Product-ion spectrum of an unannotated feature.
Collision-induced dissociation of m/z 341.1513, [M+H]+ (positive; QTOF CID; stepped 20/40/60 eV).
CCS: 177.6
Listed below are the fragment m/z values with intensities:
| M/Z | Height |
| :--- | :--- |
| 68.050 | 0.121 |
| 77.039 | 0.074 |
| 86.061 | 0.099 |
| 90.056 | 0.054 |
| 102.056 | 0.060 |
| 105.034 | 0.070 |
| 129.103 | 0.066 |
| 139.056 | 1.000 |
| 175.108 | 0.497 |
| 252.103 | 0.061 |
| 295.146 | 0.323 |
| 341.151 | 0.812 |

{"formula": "C16H21FN2O5", "groups": "carboxylic acid; amide; alcohol; methoxy; tertiary amine; benzene ring; pyrrolidine", "smiles": "OC(=O)CN(C)C1CN(C(=O)Cc2ccc(OC)c(F)c2)CC1O"}
